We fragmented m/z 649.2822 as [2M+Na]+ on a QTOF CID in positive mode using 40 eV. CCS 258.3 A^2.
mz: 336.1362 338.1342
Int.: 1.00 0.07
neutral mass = 313.1460
formula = C14H23N3O3S
rdbe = 5
